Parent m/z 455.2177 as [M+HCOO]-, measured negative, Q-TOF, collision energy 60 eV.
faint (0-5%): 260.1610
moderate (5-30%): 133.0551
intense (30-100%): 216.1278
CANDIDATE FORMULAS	C16H31F5N2O4 (-2.2 ppm), C24H30N2O4 (-2.6 ppm), C14H31ClF4N6O (+2.7 ppm), C15H32FN6O4P (-2.9 ppm), C27H29F3 (-6.4 ppm); 80 CHNOPSFCl formulas within 10 ppm
FORMULA	C24H30N2O4
FRAGMENTS	216.1278 C13H16N2O-; 133.0551 C8H7NO-
NAME	tert-butyl 4-[4-(phenoxymethyl)benzamido]piperidine-1-carboxylate
SMILES	CC(C)(C)OC(=O)N1CCC(NC(=O)c2ccc(COc3ccccc3)cc2)CC1
